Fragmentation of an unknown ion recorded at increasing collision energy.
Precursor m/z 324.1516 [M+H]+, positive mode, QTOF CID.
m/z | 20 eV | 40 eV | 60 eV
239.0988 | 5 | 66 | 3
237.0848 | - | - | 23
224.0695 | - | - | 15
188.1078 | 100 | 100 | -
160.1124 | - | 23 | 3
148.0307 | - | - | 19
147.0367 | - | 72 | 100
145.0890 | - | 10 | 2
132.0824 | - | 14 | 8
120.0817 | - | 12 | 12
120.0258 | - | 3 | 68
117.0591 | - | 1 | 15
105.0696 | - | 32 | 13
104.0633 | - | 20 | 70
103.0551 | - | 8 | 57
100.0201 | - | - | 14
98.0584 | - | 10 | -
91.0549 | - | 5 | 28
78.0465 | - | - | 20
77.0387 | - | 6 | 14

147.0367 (C8H4FN2+) becomes the base peak at high energy, while 188.1078 (C12H14NO+) holds that role at low energy.
1. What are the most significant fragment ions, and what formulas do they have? 239.0988 C15H12FN2+, 188.1078 C12H14NO+, 160.1124 C11H14N+, 147.0367 C8H4FN2+, 145.0890 C10H11N+, 120.0258 C7H3FN+, 105.0696 C8H9+, 98.0584 C5H8NO+
2. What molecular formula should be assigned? C19H18FN3O
3. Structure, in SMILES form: c1cc(CN2CCCC2=O)ccc1CNc1ccc(F)cc1C#N
